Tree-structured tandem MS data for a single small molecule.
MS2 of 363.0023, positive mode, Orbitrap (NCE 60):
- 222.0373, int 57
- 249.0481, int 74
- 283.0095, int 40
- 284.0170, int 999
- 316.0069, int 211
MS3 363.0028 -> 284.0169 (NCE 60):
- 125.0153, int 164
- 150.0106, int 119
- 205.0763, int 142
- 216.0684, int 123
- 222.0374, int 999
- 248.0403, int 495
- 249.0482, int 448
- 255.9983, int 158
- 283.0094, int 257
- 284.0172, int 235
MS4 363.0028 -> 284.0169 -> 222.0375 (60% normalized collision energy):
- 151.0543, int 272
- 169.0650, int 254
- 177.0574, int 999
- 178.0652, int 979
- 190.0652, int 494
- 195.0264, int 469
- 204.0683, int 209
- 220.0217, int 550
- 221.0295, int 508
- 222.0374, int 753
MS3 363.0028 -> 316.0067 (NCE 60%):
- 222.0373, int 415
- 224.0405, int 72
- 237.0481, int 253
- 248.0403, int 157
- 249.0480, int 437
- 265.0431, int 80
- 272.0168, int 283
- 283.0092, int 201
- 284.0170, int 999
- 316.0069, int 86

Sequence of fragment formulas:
C16H12ClN2O2S2+ -(CH3O2S)-> C15H9ClN2S+
C16H12ClN2O2S2+ -(CH3S)-> C15H9ClN2O2S+
Adduct: [M+H]+
Formula: C16H11ClN2O2S2
Smiles: CS(=O)(=O)c1ccc2c(c1)sc1nc(-c3ccc(Cl)cc3)cn12
